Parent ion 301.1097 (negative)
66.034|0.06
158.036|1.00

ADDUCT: [M-H]-
CANDIDATE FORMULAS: C18H14N4O (+0.7 ppm), C15H15FN4O2 (-3.1 ppm), C7H17ClF2N8O (-4.0 ppm); 21 CHNOPSFCl formulas within 5 ppm
FORMULA: C18H14N4O
GROUPS: amide; benzene ring; imidazole
NAME: MKI-1
SMILES: c1cc(C(=O)Nc2nc3ccccc3[nH]2)cc(-n2cccc2)c1
INSTRUMENT: Orbitrap ID-X
COLLISION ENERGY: NCE 60
